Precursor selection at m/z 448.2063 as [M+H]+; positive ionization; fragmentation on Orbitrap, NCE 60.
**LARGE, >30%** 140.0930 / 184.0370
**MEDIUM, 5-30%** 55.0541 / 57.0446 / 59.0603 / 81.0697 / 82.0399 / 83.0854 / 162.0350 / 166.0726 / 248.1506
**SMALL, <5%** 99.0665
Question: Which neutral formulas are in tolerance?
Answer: C21H24F3N7O (-0.9 ppm), C20H28F3N3O5 (+2.1 ppm), C17H33Cl2F2N5O2 (+2.4 ppm), C18H39ClNO5PS (+3.4 ppm), C16H35FN3O6PS (+4.9 ppm); 75 CHNOPSFCl formulas within 5 ppm
Question: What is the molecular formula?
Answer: C21H24F3N7O
Question: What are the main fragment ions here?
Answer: 248.1506 C12H18N5O+; 184.0370 C9H5F3N+; 140.0930 C5H10N5+; 81.0697 C6H9+; 55.0541 C4H7+
Question: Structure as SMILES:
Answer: CNc1nc(C)nc(NC2CCCC(C(=O)NCc3ccc(C#N)cc3C(F)(F)F)C2)n1
